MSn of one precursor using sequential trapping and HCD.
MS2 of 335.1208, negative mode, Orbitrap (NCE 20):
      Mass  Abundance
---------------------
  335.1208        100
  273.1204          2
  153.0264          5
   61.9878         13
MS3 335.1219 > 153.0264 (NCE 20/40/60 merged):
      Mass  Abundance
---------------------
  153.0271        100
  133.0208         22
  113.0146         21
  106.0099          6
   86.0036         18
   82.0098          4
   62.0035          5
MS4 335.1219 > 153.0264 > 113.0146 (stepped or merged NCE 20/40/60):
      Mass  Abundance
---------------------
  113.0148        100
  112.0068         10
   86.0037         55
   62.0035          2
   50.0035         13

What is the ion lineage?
C17H17F2N2O3- -(C10H14O3)-> C7H3F2N2- -(F2H2)-> C7HN2-
{"adduct": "[M-H]-", "formula": "C17H18F2N2O3", "smiles": "N#Cc1cc(F)c(N2CCC(C3CCC(C(=O)O)O3)CC2)c(F)c1"}
